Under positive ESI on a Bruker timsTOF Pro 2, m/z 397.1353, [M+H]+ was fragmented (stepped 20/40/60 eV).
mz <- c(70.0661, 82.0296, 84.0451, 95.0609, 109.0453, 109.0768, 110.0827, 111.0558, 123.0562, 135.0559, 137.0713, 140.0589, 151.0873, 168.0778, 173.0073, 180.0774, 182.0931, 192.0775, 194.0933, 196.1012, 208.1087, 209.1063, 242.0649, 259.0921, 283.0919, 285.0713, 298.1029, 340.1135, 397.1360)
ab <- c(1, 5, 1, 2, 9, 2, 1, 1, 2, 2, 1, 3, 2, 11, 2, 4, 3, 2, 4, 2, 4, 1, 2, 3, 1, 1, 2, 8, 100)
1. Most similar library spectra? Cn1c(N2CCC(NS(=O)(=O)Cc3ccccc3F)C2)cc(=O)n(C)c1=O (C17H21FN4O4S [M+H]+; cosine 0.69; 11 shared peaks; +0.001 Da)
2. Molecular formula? C17H21FN4O4S
3. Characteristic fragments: 109.0453 = fluorobenzyl
4. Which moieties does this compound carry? sulfonamide; benzene ring; pyrrolidine; pyrimidine; aryl fluoride
5. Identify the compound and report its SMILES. Cc1ccc(F)cc1S(=O)(=O)NC1CCN(c2cc(=O)n(C)c(=O)n2C)C1
